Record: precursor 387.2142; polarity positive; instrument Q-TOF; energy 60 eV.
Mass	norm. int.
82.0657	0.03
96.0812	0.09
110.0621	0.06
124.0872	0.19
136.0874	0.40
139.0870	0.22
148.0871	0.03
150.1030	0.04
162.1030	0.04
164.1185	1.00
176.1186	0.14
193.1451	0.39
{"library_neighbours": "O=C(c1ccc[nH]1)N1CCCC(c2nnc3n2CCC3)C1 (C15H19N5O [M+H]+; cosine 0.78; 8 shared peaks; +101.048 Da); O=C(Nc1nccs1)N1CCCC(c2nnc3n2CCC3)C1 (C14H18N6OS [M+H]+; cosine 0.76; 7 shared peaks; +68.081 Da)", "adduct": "[M+H]+", "neutral_mass": "386.2066", "formula": "C19H26N6O3", "fragments": "193.1451 C10H17N4+, 176.1186 C10H14N3+, 164.1185 C9H14N3+, 150.1030 C8H12N3+, 139.0870 C7H11N2O+, 136.0874 C7H10N3+, 124.0872 C6H10N3+, 96.0812 C6H10N+", "groups": "amide, imide, urea, piperidine", "smiles": "O=C(CN1C(=O)NC2(CCCC2)C1=O)N1CCCC(c2nnc3n2CCC3)C1"}
